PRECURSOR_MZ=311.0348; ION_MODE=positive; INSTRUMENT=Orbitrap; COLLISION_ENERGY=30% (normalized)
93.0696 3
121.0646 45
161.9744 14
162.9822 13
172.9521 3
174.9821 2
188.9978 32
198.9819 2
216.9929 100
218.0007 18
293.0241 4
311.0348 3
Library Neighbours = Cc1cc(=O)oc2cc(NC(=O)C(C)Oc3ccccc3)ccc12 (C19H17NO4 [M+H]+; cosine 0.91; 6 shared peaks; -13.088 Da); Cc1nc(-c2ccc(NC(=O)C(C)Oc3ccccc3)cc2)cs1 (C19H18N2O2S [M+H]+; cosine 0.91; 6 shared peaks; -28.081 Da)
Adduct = [M+H]+
Candidate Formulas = C14H12Cl2N2O2 (-0.2 ppm), C6H16Cl2N4O4S (+1.9 ppm), C12H7F5O4 (+3.5 ppm), C18H11FS2 (-3.5 ppm), C11H13Cl2FN2O3 (-3.9 ppm); 49 CHNOPSFCl formulas within 5 ppm
Formula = C14H12Cl2N2O2
Smiles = CC(Oc1ccccc1)C(=O)Nc1ncc(Cl)cc1Cl
